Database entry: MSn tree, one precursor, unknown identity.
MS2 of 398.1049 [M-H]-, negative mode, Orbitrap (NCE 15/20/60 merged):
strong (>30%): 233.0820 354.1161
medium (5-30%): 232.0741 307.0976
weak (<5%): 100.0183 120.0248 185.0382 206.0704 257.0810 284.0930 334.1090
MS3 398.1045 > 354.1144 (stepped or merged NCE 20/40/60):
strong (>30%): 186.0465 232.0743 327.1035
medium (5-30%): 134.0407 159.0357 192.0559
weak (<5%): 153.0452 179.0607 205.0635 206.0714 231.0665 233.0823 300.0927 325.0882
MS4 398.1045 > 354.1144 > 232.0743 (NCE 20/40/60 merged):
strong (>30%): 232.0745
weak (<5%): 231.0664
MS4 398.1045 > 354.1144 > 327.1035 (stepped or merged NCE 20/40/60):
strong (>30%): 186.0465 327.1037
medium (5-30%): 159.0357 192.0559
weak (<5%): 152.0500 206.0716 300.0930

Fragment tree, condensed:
C22H13FN5O2- -(CO2)-> C21H13FN5- -(CHN)-> C20H12FN4-
Formula: C22H14FN5O2
Smiles: O=C(O)c1ccc(-c2cnc3ncc(Cc4ccc5ncccc5c4)n3n2)cc1F
